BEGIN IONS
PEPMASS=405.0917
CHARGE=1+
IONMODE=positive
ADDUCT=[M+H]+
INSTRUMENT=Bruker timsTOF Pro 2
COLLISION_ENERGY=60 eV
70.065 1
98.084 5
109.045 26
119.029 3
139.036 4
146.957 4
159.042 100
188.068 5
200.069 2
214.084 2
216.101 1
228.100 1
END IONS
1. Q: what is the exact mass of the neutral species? 404.0840
2. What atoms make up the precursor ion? C17H20F3N2O2S2+
3. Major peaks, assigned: 188.068 C9H9F3N+, 146.957 C4H3O2S2+, 119.029 C8H4F+, 109.045 C7H6F+, 98.084 C5H10N2+
4. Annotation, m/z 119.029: C8H4F+
5. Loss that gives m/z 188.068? C8H11NO2S2
6. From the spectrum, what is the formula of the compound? C17H19F3N2O2S2
7. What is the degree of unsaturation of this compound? 8
8. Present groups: tertiary amine; sulfonamide; benzene ring; thiophene; trifluoromethyl
9. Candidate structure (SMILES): O=S(=O)(c1cccs1)N1CCCN(Cc2ccc(C(F)(F)F)cc2)CC1
